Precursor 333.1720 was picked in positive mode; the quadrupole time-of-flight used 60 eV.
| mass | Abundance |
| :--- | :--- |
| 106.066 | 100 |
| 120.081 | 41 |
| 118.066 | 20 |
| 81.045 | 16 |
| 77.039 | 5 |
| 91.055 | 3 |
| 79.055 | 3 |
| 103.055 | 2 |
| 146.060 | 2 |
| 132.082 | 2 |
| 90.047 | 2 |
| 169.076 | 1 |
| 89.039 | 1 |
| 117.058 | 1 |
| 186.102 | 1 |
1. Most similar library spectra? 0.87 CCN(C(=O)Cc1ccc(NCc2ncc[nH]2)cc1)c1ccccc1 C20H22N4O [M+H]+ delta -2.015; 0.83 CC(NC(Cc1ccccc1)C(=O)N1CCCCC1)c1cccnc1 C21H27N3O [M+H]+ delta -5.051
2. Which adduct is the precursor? [M+H]+
3. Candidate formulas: C20H20N4O (+3.0 ppm), C16H28O5S (-3.1 ppm), C16H26ClFN2O2 (-5.9 ppm); 40 CHNOPSFCl formulas within 10 ppm
4. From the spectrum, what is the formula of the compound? C20H20N4O
5. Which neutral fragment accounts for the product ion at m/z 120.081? C12H11N3O
6. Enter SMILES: O=C(Cc1ccc(NCc2ncc[nH]2)cc1)N1CCc2ccccc21
